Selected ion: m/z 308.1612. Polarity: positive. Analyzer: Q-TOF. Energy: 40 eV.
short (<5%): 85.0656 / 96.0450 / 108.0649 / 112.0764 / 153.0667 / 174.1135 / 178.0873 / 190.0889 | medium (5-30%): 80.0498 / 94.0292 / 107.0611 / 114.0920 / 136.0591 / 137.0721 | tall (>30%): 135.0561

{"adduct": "[M+H]+", "formula": "C15H21N3O4", "smiles": "Cc1ncc(C(=O)N(CCC(=O)O)CC2CCCO2)c(C)n1"}
